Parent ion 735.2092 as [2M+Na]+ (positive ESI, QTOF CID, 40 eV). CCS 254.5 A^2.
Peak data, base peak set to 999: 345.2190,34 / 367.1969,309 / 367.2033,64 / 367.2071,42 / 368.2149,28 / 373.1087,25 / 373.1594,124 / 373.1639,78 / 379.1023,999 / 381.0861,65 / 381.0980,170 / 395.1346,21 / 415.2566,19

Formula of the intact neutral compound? C18H17FN4OS. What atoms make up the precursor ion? C36H34F2N8NaO2S2+.
